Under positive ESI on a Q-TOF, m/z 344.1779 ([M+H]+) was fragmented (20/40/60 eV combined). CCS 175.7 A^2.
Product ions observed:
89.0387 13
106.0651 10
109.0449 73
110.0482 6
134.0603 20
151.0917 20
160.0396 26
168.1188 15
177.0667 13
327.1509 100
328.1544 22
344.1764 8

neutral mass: 343.1696
diagnostic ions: 109.0449 = fluorobenzyl
formula: C19H22FN3O2
name: 3-[({[2-(4-fluorophenyl)-2-methylpropyl]carbamoyl}amino)methyl]benzamide
smiles: CC(C)(CNC(=O)NCc1cccc(C(N)=O)c1)c1ccc(F)cc1
